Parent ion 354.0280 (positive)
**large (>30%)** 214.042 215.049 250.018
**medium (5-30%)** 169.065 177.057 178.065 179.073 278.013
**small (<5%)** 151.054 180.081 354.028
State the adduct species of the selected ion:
[M+H]+
Which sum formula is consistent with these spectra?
C16H13Cl2NO4
What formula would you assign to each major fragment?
278.013 C14H10Cl2NO+, 250.018 C13H10Cl2N+, 214.042 C13H9ClN+, 179.073 C13H9N+, 178.065 C13H8N+
Which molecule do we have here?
Aceclofenac
Top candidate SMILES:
O=C(O)COC(=O)Cc1ccccc1Nc1c(Cl)cccc1Cl
MS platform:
Orbitrap ID-X, MSn scans merged into one pseudo-MS2
Energy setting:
stepped or merged NCE 15/20/40/60
